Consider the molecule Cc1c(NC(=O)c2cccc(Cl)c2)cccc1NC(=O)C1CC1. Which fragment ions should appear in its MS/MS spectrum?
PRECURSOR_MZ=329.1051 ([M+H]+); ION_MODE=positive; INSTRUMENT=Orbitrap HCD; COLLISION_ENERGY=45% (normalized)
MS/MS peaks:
Large [over 30%]: m/z 69.0332 / 124.0754 / 138.9943 / 261.0787
Medium [5 to 30%]: m/z 106.0649 / 107.0488 / 125.0150 / 243.0684 / 311.0945
Small [up to 5%]: m/z 122.0594 / 138.0103 / 147.0550 / 149.0706 / 154.0497 / 174.0911 / 192.1017 / 244.0521
